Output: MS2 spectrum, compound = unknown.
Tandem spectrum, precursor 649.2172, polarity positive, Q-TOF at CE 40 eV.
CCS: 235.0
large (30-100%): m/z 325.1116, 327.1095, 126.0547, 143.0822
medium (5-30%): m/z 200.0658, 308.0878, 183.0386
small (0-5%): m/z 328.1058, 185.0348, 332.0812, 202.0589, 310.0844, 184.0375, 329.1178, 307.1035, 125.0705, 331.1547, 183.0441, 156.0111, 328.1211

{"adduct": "[2M+H]+", "formula": "C16H18ClFN2O2", "groups": "amide; lactam; benzene ring; aryl fluoride; aryl chloride", "smiles": "O=C1CC(C(=O)NCC2(c3ccc(F)cc3Cl)CC2)CCN1"}
